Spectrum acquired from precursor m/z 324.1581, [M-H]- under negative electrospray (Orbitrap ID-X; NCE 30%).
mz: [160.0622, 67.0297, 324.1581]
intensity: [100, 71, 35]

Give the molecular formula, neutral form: C16H19N7O. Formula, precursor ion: C16H18N7O-. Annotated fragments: 160.0622 C7H6N5-, 67.0297 C3H3N2-. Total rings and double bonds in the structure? 11. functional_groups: alcohol, imidazole, pyrazole, pyrimidine. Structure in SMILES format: OC1CC(Cn2cccn2)CC1Nc1nccc(-n2ccnc2)n1.
